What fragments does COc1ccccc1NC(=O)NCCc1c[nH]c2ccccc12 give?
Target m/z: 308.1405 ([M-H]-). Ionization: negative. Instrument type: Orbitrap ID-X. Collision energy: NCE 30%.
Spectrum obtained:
mz,intensity,formula
159.092,100,C10H11N2-
107.037,20,C6H5NO-
41.998,19,CNO-
122.060,14,C7H8NO-
